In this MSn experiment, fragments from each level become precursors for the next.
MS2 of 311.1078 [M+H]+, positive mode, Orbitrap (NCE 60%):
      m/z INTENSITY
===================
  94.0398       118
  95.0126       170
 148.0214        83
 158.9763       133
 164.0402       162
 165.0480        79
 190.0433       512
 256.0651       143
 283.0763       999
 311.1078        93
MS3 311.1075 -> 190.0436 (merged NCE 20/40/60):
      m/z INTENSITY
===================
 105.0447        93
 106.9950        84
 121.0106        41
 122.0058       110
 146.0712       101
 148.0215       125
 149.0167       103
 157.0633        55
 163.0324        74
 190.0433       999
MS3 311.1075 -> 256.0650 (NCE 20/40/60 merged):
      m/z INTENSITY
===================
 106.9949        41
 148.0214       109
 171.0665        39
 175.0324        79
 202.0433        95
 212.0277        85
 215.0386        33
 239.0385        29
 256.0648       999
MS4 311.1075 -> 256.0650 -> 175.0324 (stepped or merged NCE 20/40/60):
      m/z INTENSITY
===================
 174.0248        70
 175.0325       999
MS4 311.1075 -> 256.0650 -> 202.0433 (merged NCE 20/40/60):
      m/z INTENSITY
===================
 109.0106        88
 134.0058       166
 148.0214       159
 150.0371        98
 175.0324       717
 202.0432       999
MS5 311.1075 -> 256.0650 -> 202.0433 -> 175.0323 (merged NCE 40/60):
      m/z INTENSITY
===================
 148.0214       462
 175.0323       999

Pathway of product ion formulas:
C15H15N6S+ -(C3H5N)-> C12H10N5S+ -(C2H2N2)-> C10H8N3S+ -(CHN)-> C9H7N2S+
Which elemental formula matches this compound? C15H14N6S
Proposed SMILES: CCn1cnc2c(Nc3ccc4sc(C)nc4c3)ncnc21
